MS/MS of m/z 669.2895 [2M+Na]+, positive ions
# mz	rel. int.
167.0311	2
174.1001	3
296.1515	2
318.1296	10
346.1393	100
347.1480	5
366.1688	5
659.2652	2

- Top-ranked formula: C16H17N7O
- Parent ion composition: C32H34N14NaO2+
- Proposed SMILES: O=C(c1ccccc1-n1cnnn1)N1CCCC1Cn1cccn1
- Instrument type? Bruker timsTOF Pro 2
- CE: 20/40/60 eV combined
- Collision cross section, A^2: 237.1
